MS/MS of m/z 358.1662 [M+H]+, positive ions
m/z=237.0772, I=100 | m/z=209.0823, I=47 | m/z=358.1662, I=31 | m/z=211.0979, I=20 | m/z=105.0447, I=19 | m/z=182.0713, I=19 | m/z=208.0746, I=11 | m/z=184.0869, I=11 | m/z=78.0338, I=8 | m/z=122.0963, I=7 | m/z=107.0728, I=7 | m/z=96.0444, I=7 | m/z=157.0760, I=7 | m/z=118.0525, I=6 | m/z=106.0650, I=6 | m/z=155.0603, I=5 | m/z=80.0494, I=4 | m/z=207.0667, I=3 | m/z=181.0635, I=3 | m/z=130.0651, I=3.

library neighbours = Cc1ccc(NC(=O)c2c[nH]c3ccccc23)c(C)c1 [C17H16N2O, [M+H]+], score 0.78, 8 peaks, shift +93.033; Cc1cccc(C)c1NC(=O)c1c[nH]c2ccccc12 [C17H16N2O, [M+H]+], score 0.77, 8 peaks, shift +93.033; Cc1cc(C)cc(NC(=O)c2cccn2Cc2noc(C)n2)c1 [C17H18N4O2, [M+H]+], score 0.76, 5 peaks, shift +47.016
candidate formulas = C21H19N5O (-0.1 ppm), C11H28N5O4PS (-2.9 ppm), C12H28ClN5O3S (-3.4 ppm); 27 CHNOPSFCl formulas within 5 ppm
formula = C21H19N5O
smiles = Cc1ccc(NC(=O)Nc2c(-c3ccncc3)nc3ccccn23)cc1C
name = 1-(3,4-DIMETHYLPHENYL)-3-[2-(PYRIDIN-4-YL)IMIDAZO[1,2-A]PYRIDIN-3-YL]UREA
instrument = Orbitrap ID-X, MSn scans merged into one pseudo-MS2
collision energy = stepped or merged NCE 20/30/40/45/60
